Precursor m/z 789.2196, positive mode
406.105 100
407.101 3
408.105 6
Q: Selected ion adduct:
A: [2M+Na]+
Q: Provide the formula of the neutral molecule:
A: C19H18ClN5O2
Q: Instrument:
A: Bruker timsTOF Pro 2
Q: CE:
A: 40 eV
Q: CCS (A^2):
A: 269.1
